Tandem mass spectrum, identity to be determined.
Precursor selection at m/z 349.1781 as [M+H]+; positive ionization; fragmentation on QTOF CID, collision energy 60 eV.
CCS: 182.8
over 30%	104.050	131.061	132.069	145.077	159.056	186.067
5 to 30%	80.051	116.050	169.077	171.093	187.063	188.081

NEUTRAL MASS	348.1699
PRECURSOR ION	C19H21N6O+
FRAGMENTS	187.063 C9H7N4O+, 186.067 C10H8N3O+, 171.093 C11H11N2+, 169.077 C11H9N2+, 145.077 C9H9N2+, 132.069 C8H8N2+, 131.061 C8H7N2+, 116.050 C8H6N+
FORMULA	C19H20N6O
RDBE	13
GROUPS	benzene ring, piperidine, imidazole, pyrimidine
SMILES	Cc1noc2ncnc(N3CCC(Cc4nc5ccccc5[nH]4)CC3)c12
